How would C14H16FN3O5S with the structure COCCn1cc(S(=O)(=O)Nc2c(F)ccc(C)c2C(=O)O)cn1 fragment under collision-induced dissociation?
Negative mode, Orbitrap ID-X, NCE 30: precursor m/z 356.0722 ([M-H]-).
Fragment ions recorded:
m/z (Th):
93.0453,109.0400,123.0484,125.0714,167.0047,187.0099,312.0824
RA:
12,2,9,25,2,2,100
annotation:
C5H5N2-,C5H5N2O-,-,C6H9N2O-,-,-,C13H15FN3O3S-
